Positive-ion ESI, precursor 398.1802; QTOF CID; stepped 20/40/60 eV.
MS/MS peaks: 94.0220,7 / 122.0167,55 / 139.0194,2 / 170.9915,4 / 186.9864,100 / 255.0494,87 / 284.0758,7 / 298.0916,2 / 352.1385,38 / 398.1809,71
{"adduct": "[M+H]+", "neutral_mass": "397.1723", "precursor_ion": "C20H29FNO4S+", "fragments": "352.1385 C18H23FNO3S+, 284.0758 C13H15FNO3S+, 255.0494 C12H12FO3S+, 186.9864 C7H4FO3S+, 170.9915 C7H4FO2S+, 122.0167 C7H3FO+, 94.0220 C6H3F+", "neutral_losses": "C2H6O (ethanol) to 352.1385", "formula": "C20H28FNO4S", "rdbe": "7", "groups": "amide, sulfone, benzene ring, piperidine, aryl fluoride", "smiles": "N1(C(=O)c2cc(S(=O)(=O)C3CCCC3)ccc2F)CCCC(COCC)C1"}
